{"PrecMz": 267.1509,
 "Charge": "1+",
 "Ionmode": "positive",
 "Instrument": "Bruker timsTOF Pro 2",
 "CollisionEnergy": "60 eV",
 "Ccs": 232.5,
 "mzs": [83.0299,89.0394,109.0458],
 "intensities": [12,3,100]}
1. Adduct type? [M+H]+
2. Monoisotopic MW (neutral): 266.1431
3. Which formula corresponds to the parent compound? C14H19FN2O2
4. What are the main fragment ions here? 109.0458 C7H6F+
5. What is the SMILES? CC(C)NC(=O)CN(C)C(=O)Cc1ccc(F)cc1
